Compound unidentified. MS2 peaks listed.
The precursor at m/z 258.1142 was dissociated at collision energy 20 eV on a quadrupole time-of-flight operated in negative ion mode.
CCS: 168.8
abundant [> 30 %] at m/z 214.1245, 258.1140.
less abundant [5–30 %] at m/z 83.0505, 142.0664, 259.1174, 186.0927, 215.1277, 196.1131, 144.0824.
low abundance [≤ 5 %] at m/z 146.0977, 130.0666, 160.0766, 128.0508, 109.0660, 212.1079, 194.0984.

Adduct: [M-H]-
Formula: C15H17NO3
Smiles: O=C(O)CC1CCN(C(=O)C2CC2)c2ccccc21
